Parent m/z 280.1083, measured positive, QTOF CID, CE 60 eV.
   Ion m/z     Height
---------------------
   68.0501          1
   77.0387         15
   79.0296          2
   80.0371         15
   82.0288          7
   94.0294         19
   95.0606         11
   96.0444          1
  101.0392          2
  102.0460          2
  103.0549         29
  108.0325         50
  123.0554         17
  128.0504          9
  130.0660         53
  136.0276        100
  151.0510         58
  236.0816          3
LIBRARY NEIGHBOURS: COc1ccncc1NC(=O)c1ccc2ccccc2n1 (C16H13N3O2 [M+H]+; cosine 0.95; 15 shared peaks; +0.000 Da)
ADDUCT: [M+H]+
NEUTRAL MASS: 279.1008
FORMULA: C16H13N3O2
FRAGMENTS: 151.0510 C7H7N2O2+, 136.0276 C6H4N2O2+, 130.0660 C9H8N+, 123.0554 C6H7N2O+, 108.0325 C5H4N2O+, 94.0294 C5H4NO+, 80.0371 C4H4N2+, 77.0387 C6H5+
GROUPS: amide; methoxy; benzene ring; pyridine
SMILES: COc1ccncc1NC(=O)c1nccc2ccccc12
